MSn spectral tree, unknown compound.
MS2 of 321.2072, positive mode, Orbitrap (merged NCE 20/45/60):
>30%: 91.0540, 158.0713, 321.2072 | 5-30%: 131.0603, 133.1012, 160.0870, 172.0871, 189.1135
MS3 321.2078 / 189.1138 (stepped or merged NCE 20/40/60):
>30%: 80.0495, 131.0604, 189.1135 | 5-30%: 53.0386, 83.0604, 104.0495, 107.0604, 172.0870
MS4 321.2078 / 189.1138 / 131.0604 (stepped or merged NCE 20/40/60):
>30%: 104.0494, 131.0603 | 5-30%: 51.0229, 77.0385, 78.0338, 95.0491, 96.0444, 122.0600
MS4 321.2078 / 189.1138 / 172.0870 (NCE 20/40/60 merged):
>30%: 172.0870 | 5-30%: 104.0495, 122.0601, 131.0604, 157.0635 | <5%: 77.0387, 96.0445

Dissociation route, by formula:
C20H25N4+, minus C10H12 gives C10H13N4+, minus C2H6N2 gives C8H7N2+
C20H25N4+, minus C10H12 gives C10H13N4+, minus H3N gives C10H10N3+
Adduct: [M+H]+
Formula: C20H24N4
Smiles: Cc1nccn1-c1ncccc1CNC(c1ccccc1)C(C)C
